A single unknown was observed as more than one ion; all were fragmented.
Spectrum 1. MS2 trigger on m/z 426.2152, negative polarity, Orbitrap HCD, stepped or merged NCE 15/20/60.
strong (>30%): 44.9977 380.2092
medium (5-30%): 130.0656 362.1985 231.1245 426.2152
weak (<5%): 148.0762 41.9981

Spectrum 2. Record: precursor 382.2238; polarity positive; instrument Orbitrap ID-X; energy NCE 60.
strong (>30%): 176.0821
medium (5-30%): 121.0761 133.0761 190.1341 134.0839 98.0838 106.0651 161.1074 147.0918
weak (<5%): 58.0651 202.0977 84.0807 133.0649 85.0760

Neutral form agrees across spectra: 381.2170 from 426.2152 as [M+HCOO]-; 381.2165 from 382.2238 as [M+H]+.
- Formula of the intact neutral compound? C21H27N5O2
- Assign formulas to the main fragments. from the [M+H]+ precursor, 190.1341 C11H16N3+; 176.0821 C9H10N3O+; 134.0839 C8H10N2+; 133.0761 C8H9N2+; 121.0761 C7H9N2+
- Structure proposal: CN1CCN(c2ccc(CNC(=O)NC3c4ccccc4CC3O)cn2)CC1
